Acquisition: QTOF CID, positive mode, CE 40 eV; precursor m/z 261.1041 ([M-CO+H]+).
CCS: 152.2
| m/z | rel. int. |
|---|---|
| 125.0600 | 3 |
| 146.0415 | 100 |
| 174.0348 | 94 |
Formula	C15H13FN2O3
Smiles	CC1(NC(=O)c2cc(F)cc3cccnc23)CCOC1=O
